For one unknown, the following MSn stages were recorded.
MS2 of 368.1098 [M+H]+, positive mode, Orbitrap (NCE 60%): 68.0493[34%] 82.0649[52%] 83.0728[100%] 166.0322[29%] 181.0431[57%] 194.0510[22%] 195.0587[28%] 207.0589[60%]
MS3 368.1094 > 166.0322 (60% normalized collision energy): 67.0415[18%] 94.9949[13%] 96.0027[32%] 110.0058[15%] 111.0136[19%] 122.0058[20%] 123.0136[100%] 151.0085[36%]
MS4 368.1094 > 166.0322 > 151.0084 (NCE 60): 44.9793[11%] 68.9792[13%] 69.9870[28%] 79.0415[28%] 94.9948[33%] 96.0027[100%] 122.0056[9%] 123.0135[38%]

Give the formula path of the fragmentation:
C16H22N3O3S2+ -(C8H14N2O2S)-> C8H8NOS+ -(CH3)-> C7H5NOS+
Question: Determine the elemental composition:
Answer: C16H21N3O3S2
Question: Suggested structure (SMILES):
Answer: COc1ccc2sc(N3CCCN(S(=O)(=O)C4CC4)CC3)nc2c1
